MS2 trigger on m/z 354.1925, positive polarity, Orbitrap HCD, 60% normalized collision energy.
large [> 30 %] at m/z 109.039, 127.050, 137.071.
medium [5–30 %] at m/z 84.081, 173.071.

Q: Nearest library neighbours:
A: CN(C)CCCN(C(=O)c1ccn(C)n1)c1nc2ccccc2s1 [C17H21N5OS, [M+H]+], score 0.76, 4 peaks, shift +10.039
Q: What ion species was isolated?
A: [M+H]+
Q: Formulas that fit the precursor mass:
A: C19H23N5O2 (+0.1 ppm), C16H32FNO2S2 (-1.8 ppm), C13H29Cl2N7 (-2.6 ppm), C16H24FN5O3 (-3.1 ppm); 17 CHNOPSFCl formulas within 5 ppm
Q: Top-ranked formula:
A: C19H23N5O2
Q: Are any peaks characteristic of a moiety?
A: 84.081 = tetrahydropyridinium (piperidine type)
Q: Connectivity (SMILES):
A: CCn1nc(C)cc1C(=O)N1CCC(n2c(=O)[nH]c3ccccc32)CC1
